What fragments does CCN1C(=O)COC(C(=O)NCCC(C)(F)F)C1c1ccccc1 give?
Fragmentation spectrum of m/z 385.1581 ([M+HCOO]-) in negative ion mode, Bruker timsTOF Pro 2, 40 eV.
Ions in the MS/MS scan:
146.0621 100 C6H9FNO2-
166.0683 37 C6H10F2NO2-
172.0745 8
